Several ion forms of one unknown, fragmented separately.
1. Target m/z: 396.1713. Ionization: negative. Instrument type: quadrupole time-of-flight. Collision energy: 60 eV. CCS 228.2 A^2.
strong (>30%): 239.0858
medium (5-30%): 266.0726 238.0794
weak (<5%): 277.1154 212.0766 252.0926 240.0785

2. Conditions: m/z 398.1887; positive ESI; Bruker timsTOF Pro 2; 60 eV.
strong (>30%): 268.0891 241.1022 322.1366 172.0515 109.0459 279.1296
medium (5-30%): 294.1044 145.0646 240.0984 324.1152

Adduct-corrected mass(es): 397.1786 from 396.1713 as [M-H]-; 397.1814 from 398.1887 as [M+H]+.
So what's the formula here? C22H24FN3O3
Note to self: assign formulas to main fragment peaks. from the [M-H]- precursor, 238.0794 C14H9FN3-
Which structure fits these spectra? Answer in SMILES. COCC1(C(=O)Nc2ccc3[nH]c(Cc4ccc(F)cc4)nc3c2)CCOCC1
